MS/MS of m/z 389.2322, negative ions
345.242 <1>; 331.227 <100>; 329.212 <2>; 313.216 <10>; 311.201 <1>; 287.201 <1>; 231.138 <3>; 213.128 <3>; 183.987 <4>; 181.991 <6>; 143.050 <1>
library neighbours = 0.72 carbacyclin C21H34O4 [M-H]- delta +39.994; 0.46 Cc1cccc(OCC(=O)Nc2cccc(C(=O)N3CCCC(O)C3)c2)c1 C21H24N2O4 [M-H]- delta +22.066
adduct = [M-H]-
formula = C23H34O5
class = Phenoxyacetic acid derivatives
smiles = CCCCCC(O)CCC1C(O)CC2Cc3c(cccc3OCC(=O)O)CC21
name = Treprostinil
instrument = Orbitrap ID-X
collision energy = 45% (normalized)
